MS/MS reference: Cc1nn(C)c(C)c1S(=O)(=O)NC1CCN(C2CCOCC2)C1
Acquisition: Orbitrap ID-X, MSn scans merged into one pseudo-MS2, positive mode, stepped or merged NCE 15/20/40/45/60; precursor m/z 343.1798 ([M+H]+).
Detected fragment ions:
43.0179 [3] "C2H3O+", 55.0542 [5] "C4H7+", 56.0495 [10] "C3H6N+", 57.0698 [4] "C4H9+", 67.0541 [8] "C5H7+", 70.0650 [6] "C4H8N+", 82.0651 [3] "C5H8N+", 110.0964 [4] "C7H12N+", 111.0916 [12] "C6H11N2+", 173.0381 [18] "C6H9N2O2S+", 233.0956 [8] "C9H17N2O3S+", 343.1794 [100] "C15H27N4O3S+"
